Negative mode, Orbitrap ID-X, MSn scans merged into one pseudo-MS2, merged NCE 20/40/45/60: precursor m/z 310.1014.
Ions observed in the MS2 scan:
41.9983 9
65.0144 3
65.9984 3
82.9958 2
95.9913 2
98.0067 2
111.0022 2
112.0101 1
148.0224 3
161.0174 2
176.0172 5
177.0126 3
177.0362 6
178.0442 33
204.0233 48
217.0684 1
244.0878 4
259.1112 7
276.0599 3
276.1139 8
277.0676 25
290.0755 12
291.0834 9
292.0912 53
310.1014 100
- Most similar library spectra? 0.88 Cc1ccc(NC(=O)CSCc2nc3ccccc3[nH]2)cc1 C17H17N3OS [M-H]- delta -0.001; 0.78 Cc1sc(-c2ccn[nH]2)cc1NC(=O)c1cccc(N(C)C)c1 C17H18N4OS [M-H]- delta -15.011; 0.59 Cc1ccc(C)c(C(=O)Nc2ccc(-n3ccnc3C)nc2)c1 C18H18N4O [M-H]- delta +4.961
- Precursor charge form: [M-H]-
- Monoisotopic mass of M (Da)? 311.1092
- Chemical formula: C17H17N3OS
- Can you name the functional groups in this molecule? amide, benzene ring, thiophene, pyrazole
- Resolved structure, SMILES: CCc1ccc(C(=O)Nc2cc(-c3ccn[nH]3)sc2C)cc1
- What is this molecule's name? 4-ETHYL-N-[2-METHYL-5-(1H-PYRAZOL-5-YL)THIOPHEN-3-YL]BENZAMIDE
